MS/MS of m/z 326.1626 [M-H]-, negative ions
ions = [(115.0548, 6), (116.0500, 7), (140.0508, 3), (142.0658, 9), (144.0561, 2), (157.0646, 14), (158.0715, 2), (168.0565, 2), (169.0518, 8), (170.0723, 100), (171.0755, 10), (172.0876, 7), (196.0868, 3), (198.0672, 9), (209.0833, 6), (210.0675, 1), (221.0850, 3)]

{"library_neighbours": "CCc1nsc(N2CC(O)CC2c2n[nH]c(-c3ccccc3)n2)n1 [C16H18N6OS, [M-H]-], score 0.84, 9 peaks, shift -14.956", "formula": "C17H21N5O2", "smiles": "C1C(O)CN(CC(=O)NC2CC2)C1c1n[nH]c(-c2ccccc2)n1", "instrument": "Bruker timsTOF Pro 2", "collision_energy": "60 eV", "ccs": "260.5"}
